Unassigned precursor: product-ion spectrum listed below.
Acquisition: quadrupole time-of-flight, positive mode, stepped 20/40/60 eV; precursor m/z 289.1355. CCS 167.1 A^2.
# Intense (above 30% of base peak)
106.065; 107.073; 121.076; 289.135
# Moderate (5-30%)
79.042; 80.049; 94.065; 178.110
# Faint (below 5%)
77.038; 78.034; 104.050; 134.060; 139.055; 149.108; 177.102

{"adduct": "[M+H]+", "formula": "C16H17FN2O2", "groups": "amide, benzene ring, pyridine, aryl fluoride", "smiles": "CC(Oc1cccc(F)c1)C(=O)NC(C)c1ccncc1"}
